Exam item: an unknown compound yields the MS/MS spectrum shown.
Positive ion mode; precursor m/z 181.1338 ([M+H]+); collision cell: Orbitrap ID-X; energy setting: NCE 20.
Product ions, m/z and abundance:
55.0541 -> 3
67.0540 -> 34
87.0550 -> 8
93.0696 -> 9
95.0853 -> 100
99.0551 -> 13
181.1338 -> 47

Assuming [M+H]+, subtracting the adduct gives 181.1338 - 1.0073 = 180.1265 Da for the neutral.
Against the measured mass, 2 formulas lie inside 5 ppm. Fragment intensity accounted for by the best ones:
C10H16N2O +1.4 ppm, 100%
C7H17FN2O2 -4.9 ppm, 0%
Most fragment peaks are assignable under C10H16N2O, so it is kept (+1.4 ppm, RDBE 4).
Sub-formulas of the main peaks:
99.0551 C4H7N2O+, loss of C6H10
95.0853 C7H11+, loss of C3H6N2O
93.0696 C7H9+, loss of C3H8N2O
87.0550 C3H7N2O+, loss of C7H10
67.0540 C5H7+, loss of C5H10N2O
Matched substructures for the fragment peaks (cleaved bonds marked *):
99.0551 *C(*)NC1=NCCO1
95.0853 *C(C1CC1)C1CC1
93.0696 *C(C1CC1)C1CC1
87.0550 *NC1=NCCO1
Structural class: Organoheterocyclic compounds > Azolines > Oxazolines
Confirmed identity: Rilmenidine, C10H16N2O, C1COC(NC(C2CC2)C2CC2)=N1
